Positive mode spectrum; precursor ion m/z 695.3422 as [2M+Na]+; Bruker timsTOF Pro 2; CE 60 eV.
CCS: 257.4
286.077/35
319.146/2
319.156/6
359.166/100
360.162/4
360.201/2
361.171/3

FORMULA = C17H22F2N4O
RDBE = 8
